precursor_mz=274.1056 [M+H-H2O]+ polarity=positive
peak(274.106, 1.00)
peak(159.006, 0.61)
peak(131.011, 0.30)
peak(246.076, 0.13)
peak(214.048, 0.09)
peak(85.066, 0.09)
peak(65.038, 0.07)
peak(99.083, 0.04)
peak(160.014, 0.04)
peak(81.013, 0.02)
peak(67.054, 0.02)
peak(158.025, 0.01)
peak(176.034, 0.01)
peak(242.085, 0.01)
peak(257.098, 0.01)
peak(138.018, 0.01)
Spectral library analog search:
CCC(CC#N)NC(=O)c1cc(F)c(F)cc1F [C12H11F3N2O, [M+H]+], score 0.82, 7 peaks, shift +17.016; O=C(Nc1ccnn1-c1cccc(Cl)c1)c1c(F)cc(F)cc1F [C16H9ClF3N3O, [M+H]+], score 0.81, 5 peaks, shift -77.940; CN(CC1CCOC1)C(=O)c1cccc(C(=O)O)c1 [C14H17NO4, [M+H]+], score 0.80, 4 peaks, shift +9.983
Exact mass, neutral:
291.1082
What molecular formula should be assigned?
C13H16F3NO3
Which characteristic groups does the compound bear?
amide, alcohol, methoxy, benzene ring, aryl fluoride
Tentative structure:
COCC(C)(CCO)NC(=O)c1cc(F)c(F)cc1F
Which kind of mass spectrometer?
Bruker timsTOF Pro 2
CE:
20/40/60 eV combined
Collision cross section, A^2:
153.1
